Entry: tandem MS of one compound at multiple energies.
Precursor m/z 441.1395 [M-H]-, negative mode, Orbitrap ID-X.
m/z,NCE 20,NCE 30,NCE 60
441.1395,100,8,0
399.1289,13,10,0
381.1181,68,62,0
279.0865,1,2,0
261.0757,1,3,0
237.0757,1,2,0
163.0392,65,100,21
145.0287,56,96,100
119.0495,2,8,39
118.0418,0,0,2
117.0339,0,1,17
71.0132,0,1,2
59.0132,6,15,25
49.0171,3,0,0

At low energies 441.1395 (C20H25O11-) dominates the spectrum; 145.0287 (C9H5O2-) does so at high energies.
1. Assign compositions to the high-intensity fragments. 399.1289 C18H23O10-, 381.1181 C18H21O9-, 163.0392 C9H7O3-, 145.0287 C9H5O2-, 119.0495 C8H7O-, 117.0339 C8H5O-, 59.0132 C2H3O2-
2. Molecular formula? C20H26O11
3. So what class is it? Glycerolipids
4. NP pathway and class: Shikimates and Phenylpropanoids > Phenylpropanoids (C6-C3) > Cinnamic acids and derivatives
5. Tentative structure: CC(=O)OCC(COC1OC(CO)C(O)C(O)C1O)OC(=O)C=Cc1ccc(O)cc1
6. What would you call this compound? Regaloside I
7. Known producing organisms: Lilium auratum
